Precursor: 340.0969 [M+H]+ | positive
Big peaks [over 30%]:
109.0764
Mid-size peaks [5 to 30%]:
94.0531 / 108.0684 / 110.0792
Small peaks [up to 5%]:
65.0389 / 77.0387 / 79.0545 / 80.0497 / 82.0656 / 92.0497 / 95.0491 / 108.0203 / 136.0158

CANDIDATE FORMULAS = C15H13N7OS (-1.8 ppm), C14H17N3O5S (+2.2 ppm), C9H18ClN7O3S (+4.7 ppm), C12H14ClF4N5 (+6.6 ppm), C9H21ClF2N3O4P (-8.9 ppm); 85 CHNOPSFCl formulas within 10 ppm
FORMULA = C14H17N3O5S
FRAGMENTS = 109.0764 C6H9N2+; 108.0684 C6H8N2+; 94.0531 C5H6N2+; 79.0545 C6H7+; 77.0387 C6H5+
SMILES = CCc1cc(CNS(=O)(=O)c2ccc(OC)c(C(=O)O)c2)[nH]n1
INSTRUMENT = Bruker timsTOF Pro 2
COLLISION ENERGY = 60 eV
CCS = 173.4
